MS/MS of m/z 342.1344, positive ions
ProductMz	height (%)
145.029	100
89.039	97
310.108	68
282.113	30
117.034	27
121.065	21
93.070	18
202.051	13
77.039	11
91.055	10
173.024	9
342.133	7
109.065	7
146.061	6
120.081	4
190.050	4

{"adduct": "[M+H]+", "formula": "C19H19NO5", "fragments": "310.108 C18H16NO4+, 145.029 C9H5O2+, 89.039 C7H5+", "smiles": "COC(=O)C1CC12CCN(C(=O)c1cc3ccccc3c(=O)o1)CC2", "instrument": "Bruker timsTOF Pro 2", "collision_energy": "20/40/60 eV combined", "ccs": "181.8"}
